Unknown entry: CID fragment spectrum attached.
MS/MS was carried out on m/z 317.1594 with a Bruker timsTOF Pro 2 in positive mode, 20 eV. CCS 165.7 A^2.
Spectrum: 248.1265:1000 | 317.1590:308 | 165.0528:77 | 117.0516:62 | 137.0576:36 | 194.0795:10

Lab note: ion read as [M+H]+, so M = 317.1594 - 1.0073 = 316.1521 Da.
formula_candidates=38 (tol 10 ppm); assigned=C14H19F3N4O; error=+3.3 ppm; rdbe=6
Key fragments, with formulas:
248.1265 C12H17F3NO+, loss of C2H3N3
165.0528 C7H8F3O+, loss of C7H12N4
137.0576 C6H8F3+, loss of C8H12N4O
117.0516 C6H7F2+, loss of C8H13FN4O
Candidate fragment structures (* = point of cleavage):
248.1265 *C1CCCN(C(=O)C2(C(F)(F)F)CCCC2)C1
165.0528 *C(=O)C1(C(F)(F)F)CCCC1
137.0576 *C1(C(F)(F)F)CCCC1
ID: O=C(N1CCCC(n2ccnn2)C1)C1(C(F)(F)F)CCCC1  FORMULA: C14H19F3N4O
Stereochemical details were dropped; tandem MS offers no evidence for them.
